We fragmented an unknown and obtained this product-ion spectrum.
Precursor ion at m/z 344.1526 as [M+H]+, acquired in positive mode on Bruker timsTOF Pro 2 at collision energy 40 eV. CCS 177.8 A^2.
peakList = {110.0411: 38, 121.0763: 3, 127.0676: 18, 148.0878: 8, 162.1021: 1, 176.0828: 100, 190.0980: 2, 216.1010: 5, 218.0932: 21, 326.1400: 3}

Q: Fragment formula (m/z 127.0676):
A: C6H8FN2+
Q: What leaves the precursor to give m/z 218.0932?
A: C6H7FN2
Q: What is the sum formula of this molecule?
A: C17H18FN5O2
Q: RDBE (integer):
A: 11
Q: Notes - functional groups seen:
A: amide, phenol, pyridine, pyrazole, pyrimidine, aryl fluoride
Q: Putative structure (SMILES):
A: c1c(O)nn2c(C)c(CCC(=O)NCc3ccc(F)cn3)c(C)nc12
